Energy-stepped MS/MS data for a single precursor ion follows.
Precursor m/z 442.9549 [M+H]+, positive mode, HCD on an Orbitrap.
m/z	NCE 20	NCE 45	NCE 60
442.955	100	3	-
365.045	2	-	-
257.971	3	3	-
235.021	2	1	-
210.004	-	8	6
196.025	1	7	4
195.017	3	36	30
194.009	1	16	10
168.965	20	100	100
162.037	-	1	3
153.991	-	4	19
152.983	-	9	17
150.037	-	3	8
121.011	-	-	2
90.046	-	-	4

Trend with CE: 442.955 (C16H16BrN2O2S3+) dominant early, 168.965 (C7H6Br+) dominant late.
1. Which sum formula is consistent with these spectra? C16H15BrN2O2S3
2. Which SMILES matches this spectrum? Cc1nc(-c2cc(S(=O)(=O)NCc3ccc(Br)cc3)c(C)s2)cs1
